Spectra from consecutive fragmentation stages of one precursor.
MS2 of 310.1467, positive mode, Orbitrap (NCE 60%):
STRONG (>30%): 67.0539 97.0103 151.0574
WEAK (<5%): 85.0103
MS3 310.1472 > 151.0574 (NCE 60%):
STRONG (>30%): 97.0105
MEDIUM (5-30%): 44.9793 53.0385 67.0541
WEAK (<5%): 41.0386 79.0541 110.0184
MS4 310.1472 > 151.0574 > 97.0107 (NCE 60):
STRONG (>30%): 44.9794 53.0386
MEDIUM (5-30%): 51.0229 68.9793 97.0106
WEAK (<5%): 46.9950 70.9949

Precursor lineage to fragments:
C16H24NO3S+ -(C7H13NO3)-> C9H11S+ -(C4H6)-> C5H5S+
- Ionization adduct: [M+H]+
- Molecular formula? C16H23NO3S
- Structure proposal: CN(CC1COCCO1)C(=O)C1(c2cccs2)CCCC1
